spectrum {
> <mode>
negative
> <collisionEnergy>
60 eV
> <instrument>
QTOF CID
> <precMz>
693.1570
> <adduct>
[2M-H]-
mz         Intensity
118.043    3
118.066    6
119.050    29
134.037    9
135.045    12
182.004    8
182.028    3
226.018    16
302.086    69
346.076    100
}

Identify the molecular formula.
C17H17NO5S
Any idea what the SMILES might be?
O=C(O)c1cccc(CCNS(=O)(=O)c2ccc3c(c2)CCO3)c1
What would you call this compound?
3-[2-(2,3-dihydro-1-benzofuran-5-sulfonamido)ethyl]benzoic acid
